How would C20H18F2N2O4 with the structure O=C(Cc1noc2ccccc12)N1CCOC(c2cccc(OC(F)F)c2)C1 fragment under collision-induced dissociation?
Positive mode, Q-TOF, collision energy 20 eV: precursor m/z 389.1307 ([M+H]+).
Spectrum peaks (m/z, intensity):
203.082 [50]
212.089 [9] C11H12F2NO+
230.100 [24] C11H14F2NO2+
321.124 [8]
349.119 [11] C20H17N2O4+
369.125 [23] C20H18FN2O4+
371.121 [22] C20H17F2N2O3+
389.131 [100] C20H19F2N2O4+
